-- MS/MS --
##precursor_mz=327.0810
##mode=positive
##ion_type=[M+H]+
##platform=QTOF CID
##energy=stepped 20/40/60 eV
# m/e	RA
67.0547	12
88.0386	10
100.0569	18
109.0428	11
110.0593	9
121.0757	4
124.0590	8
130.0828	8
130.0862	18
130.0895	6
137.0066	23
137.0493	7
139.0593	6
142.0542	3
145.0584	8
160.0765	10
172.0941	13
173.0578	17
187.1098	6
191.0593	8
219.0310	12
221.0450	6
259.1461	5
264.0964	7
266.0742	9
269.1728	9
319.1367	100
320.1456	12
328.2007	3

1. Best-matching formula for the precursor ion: C14H16FN2O4S+
2. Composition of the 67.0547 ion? C5H7+
3. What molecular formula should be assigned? C14H15FN2O4S
4. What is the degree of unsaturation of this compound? 8
5. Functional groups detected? carboxylic acid, nitrile, sulfonamide, benzene ring, pyrrolidine, aryl fluoride
6. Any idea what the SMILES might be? CC1CCC(C(=O)O)N1S(=O)(=O)Cc1cc(C#N)ccc1F
